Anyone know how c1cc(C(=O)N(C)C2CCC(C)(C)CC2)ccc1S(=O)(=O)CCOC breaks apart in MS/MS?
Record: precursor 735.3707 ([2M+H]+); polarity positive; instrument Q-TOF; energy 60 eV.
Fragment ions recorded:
134.061 : 12; 198.022 : 41; 226.054 : 8; 258.080 : 100; 368.189 : 45
CCS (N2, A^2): 279.0
